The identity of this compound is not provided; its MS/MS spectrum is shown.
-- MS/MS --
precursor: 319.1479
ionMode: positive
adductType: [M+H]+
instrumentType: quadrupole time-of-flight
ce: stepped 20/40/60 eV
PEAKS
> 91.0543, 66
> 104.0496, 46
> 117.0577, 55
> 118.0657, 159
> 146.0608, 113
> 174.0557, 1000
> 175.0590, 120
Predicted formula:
C17H22N2O2S
Structure, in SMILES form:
CC(C)C1CN(C(=O)c2ccc3c(c2)CCC(=O)N3)CCS1
What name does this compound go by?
6-[2-(propan-2-yl)thiomorpholine-4-carbonyl]-1,2,3,4-tetrahydroquinolin-2-one
